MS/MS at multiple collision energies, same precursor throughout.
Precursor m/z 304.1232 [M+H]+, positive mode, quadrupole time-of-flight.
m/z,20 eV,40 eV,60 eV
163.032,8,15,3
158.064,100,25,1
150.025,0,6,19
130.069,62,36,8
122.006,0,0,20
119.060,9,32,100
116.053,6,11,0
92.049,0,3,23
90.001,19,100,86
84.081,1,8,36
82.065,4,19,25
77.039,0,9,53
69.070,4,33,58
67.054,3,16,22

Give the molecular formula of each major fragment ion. 158.064 C7H12NOS+, 130.069 C6H12NS+, 116.053 C5H10NS+, 92.049 C6H6N+, 90.001 C2H4NOS+, 84.081 C5H10N+, 82.065 C5H8N+, 77.039 C6H5+. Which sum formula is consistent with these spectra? C14H17N5OS. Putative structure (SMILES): O=C(CSc1nnnn1-c1ccccc1)NC1CCCC1.
